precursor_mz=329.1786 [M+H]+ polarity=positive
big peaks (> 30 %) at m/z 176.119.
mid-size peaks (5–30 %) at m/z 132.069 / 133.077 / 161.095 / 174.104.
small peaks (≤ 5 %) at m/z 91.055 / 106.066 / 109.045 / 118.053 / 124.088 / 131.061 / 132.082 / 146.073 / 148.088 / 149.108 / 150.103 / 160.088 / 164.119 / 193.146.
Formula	C18H21FN4O
Fragments	132.069 C8H8N2+; 131.061 C8H7N2+
Rdbe	10
Groups	amide; benzene ring; pyrrolidine; aryl fluoride
Smiles	CN(C)c1ccc(C2CCCN2C(=O)Cc2ccccc2F)nn1
Name	1-{2-[6-(dimethylamino)pyridazin-3-yl]pyrrolidin-1-yl}-2-(2-fluorophenyl)ethan-1-one
Instrument	Bruker timsTOF Pro 2
Collision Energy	40 eV
